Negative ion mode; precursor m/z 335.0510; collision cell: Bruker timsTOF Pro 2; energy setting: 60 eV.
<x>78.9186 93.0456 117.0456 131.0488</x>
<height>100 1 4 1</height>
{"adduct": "[M-H]-", "neutral_mass": "336.0586", "formula": "C14H17BrN4O", "fragments": "117.0456 C7H5N2-; 78.9186 Br-", "rdbe": "8", "name": "5-bromo-2-{[(4R)-2-(1H-imidazol-2-yl)-4-methoxypyrrolidin-1-yl]methyl}pyridine", "smiles": "COC1CC(c2ncc[nH]2)N(Cc2ccc(Br)cn2)C1"}
